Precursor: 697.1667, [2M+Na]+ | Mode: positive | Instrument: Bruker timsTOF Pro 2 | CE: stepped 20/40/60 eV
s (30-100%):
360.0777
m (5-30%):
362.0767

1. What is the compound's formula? C18H15N3O2S
